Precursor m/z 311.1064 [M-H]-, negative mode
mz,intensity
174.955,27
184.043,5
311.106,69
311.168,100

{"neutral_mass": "312.1144", "candidate_formulas": "C15H21FN2S2 (+2.1 ppm), C14H20N2O4S (-2.2 ppm), C18H12N6 (+4.3 ppm); 26 CHNOPSFCl formulas within 5 ppm", "formula": "C14H20N2O4S", "instrument": "Orbitrap ID-X", "collision_energy": "NCE 20"}
